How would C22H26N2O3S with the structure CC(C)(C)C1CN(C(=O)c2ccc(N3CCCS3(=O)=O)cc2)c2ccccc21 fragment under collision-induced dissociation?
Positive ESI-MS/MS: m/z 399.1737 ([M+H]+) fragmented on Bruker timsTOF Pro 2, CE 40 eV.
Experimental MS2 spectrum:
strong (>30%): 224.038 [C10H10NO3S+]
medium (5-30%): 132.046 [C8H6NO+] 399.175 [C22H27N2O3S+]
weak (<5%): 160.113 [C11H14N+]
Collision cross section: 199.2
